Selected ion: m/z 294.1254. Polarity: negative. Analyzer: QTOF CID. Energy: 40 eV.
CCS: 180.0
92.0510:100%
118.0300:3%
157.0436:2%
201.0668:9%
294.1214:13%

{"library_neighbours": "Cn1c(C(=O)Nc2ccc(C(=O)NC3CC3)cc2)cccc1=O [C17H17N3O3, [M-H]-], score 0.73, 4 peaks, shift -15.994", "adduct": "[M-H]-", "formula": "C17H17N3O2", "fragments": "201.0668 C11H9N2O2-; 92.0510 C6H6N-", "smiles": "Cc1ccc(C(=O)Nc2ccc(N3CCCC3=O)cc2)cn1"}
